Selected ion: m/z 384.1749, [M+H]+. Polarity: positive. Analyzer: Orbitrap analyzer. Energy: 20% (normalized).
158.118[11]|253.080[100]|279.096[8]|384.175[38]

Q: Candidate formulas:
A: C19H19F2N7 (+1.6 ppm), C18H23F6NO (-2.0 ppm), C21H25N3O2S (+2.3 ppm), C15H27F2N3O4S (-3.7 ppm), C13H21F4N7O2 (-4.3 ppm); 37 CHNOPSFCl formulas within 5 ppm
Q: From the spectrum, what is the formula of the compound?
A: C21H25N3O2S
Q: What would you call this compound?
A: quetiapine
Q: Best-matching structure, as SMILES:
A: OCCOCCN1CCN(C2=Nc3ccccc3Sc3ccccc32)CC1
